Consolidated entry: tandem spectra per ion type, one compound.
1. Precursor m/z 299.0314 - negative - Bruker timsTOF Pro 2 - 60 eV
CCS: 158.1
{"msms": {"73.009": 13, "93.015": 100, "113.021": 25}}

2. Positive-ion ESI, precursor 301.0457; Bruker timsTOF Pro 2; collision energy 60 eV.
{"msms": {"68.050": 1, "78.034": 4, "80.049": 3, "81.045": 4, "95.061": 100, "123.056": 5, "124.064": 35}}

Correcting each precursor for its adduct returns 300.0387 from 299.0314 as [M-H]-, 300.0384 from 301.0457 as [M+H]+.
Q: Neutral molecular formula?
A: C12H10F2N2O3S
Q: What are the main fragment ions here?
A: from the [M-H]- precursor, 113.021 C6H3F2-, 93.015 C6H2F-, 73.009 C6H-
Q: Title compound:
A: 2,6-difluoro-N-(2-hydroxy-6-methylpyridin-3-yl)benzene-1-sulfonamide
Q: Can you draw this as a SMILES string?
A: c1cc(C)nc(O)c1NS(=O)(=O)c1c(F)cccc1F
